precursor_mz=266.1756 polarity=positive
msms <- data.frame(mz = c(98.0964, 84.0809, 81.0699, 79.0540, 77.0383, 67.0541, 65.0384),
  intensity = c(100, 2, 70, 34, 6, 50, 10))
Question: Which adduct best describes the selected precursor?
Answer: [M+H]+
Question: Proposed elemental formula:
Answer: C15H23NO3
Question: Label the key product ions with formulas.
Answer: 98.0964 C6H12N+; 81.0699 C6H9+; 79.0540 C6H7+; 67.0541 C5H7+; 65.0384 C5H5+
Question: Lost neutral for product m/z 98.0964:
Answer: C9H12O3
Question: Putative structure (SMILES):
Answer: COC(=O)C1(NC(=O)CC2C=CCC2)CCCCC1
Question: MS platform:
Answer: Bruker timsTOF Pro 2
Question: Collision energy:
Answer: 60 eV
Question: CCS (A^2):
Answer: 160.0
